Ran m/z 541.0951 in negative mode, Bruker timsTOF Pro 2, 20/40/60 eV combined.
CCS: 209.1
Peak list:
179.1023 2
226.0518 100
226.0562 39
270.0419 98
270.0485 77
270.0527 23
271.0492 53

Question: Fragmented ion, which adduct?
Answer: [2M-H]-
Question: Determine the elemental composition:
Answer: C11H13NO5S
